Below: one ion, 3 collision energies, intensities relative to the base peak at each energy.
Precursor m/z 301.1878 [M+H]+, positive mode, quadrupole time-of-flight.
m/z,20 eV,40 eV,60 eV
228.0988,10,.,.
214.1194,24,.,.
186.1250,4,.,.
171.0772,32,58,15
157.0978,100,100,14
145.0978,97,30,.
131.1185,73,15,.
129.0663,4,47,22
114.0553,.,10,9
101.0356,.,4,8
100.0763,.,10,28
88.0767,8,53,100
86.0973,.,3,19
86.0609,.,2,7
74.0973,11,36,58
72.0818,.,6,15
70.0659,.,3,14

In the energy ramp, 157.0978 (C7H13N2O2+) starts as the base peak and 88.0767 (C4H10NO+) ends as it.
FRAGMENTS: 214.1194 C9H16N3O3+; 171.0772 C7H11N2O3+; 157.0978 C7H13N2O2+; 145.0978 C6H13N2O2+; 131.1185 C6H15N2O+; 129.0663 C5H9N2O2+; 114.0553 C5H8NO2+; 100.0763 C5H10NO+
FORMULA: C13H24N4O4
NAME: N,N-diethyl-2-({[2-(morpholin-4-yl)-2-oxoethyl]carbamoyl}amino)acetamide
SMILES: CCN(CC)C(=O)CNC(=O)NCC(=O)N1CCOCC1
